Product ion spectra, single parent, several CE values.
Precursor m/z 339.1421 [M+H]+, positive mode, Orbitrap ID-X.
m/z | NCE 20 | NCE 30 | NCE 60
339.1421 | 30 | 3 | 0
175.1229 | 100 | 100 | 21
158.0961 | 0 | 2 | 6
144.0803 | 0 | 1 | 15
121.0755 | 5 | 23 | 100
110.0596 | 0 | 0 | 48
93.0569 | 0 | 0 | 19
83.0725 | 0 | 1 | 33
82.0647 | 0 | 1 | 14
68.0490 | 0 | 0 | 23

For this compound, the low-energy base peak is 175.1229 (C11H15N2+) and the high-energy base peak is 121.0755 (C7H9N2+).
Which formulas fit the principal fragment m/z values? 175.1229 C11H15N2+; 144.0803 C10H10N+; 121.0755 C7H9N2+; 110.0596 C6H8NO+; 83.0725 C5H9N+; 82.0647 C5H8N+; 68.0490 C4H6N+. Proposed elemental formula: C16H17F3N4O. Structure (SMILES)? FC(F)(F)c1ccnc(OC2CCN(Cc3ccccn3)CC2)n1.
